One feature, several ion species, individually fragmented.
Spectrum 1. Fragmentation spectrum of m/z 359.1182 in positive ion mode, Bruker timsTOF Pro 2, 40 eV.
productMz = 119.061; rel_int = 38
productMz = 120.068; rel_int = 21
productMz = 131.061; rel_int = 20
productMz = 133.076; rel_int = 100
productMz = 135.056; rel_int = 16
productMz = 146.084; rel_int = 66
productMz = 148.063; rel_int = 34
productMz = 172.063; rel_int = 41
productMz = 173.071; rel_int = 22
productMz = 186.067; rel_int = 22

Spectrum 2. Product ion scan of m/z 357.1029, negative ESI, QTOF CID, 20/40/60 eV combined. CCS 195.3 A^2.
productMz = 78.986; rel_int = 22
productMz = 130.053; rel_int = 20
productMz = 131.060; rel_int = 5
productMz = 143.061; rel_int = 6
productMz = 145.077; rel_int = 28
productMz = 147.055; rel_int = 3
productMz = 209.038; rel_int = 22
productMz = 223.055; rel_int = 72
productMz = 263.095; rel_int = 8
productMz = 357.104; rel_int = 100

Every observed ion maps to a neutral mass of 358.1109 from 359.1182 as [M+H]+; 358.1102 from 357.1029 as [M-H]-.
{"formula": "C17H18N4O3S", "fragments": "from the [M-H]- precursor, 263.095 C15H11N4O-, 223.055 C10H11N2O2S-, 209.038 C9H9N2O2S-, 145.077 C9H9N2-, 78.986 CH3O2S-", "smiles": "CS(=O)(=O)Cc1nc2ccccc2n1CC(=O)NCc1ccccn1"}
